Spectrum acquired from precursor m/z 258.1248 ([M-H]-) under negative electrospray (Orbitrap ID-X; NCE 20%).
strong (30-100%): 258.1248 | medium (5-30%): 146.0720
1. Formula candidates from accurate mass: C14H17N3O2 (0.0 ppm), C11H21ClF3N (+2.4 ppm), C7H17N9S (-2.6 ppm), C9H18ClN7 (+3.3 ppm), C9H20F3N3S (-3.6 ppm); 7 CHNOPSFCl formulas within 5 ppm
2. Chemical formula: C14H17N3O2
3. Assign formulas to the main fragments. 146.0720 C8H8N3-
4. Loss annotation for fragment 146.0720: C6H8O2
5. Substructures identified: amide; benzene ring; pyrazole
6. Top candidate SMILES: Cc1[nH]nc2cc(NC(=O)C3CCOCC3)ccc12
